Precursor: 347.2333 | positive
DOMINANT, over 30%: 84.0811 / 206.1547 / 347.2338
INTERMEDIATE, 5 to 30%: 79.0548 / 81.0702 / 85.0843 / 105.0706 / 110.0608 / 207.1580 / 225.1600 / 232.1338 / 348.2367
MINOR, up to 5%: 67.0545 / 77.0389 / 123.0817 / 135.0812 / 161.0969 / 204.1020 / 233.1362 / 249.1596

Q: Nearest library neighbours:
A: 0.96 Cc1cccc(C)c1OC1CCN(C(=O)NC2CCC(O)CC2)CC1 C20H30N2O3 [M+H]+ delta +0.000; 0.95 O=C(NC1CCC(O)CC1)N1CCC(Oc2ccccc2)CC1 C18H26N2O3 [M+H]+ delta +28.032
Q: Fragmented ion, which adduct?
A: [M+H]+
Q: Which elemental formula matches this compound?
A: C20H30N2O3
Q: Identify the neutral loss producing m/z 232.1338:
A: C6H13NO
Q: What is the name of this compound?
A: 4-(2,5-dimethylphenoxy)-N-(4-hydroxycyclohexyl)piperidine-1-carboxamide
Q: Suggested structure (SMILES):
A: Cc1ccc(C)c(OC2CCN(C(=O)NC3CCC(O)CC3)CC2)c1
Q: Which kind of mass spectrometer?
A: Bruker timsTOF Pro 2
Q: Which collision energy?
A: 20/40/60 eV combined
Q: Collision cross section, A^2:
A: 196.6
